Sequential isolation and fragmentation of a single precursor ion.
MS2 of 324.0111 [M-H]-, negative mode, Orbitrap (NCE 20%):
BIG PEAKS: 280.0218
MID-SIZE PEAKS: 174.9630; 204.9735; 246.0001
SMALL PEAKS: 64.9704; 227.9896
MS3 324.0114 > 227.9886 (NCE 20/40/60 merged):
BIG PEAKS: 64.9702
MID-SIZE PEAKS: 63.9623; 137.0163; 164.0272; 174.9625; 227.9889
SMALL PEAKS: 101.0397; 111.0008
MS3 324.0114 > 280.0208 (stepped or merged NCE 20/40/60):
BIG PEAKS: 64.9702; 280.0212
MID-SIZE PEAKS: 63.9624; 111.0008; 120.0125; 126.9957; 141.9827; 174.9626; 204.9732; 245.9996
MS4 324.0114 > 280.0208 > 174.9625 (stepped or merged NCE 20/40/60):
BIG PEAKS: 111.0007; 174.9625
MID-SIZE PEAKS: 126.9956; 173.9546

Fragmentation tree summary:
C11H12ClFNO5S- -(C2H5FO3)-> C9H7ClNO2S-
C11H12ClFNO5S- -(CO2)-> C10H12ClFNO3S- -(C4H8FNO)-> C6H4ClO2S-
formula	C11H13ClFNO5S
smiles	COc1c(C(=O)O)cc(Cl)cc1S(=O)(=O)NCCCF
